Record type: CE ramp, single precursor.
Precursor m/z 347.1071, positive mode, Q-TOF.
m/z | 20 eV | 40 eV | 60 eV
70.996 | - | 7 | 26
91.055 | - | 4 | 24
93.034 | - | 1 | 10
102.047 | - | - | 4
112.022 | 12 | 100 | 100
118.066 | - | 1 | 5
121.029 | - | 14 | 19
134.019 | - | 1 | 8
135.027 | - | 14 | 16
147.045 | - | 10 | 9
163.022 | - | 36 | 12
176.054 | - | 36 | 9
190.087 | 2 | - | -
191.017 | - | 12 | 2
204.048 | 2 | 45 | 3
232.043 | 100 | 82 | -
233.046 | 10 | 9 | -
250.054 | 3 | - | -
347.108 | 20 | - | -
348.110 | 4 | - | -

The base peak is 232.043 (C12H10NO2S+) when the collision energy is low and 112.022 (C5H6NS+) when it is high.
Selected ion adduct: [M+H]+
Key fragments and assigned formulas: 232.043 C12H10NO2S+, 204.048 C11H10NOS+, 176.054 C10H10NS+, 147.045 C9H7O2+, 121.029 C7H5O2+, 112.022 C5H6NS+, 91.055 C7H7+
Write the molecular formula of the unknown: C17H18N2O4S
Inferred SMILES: Cc1nc(COc2cccc(C(=O)N3CCCC3C(=O)O)c2)cs1
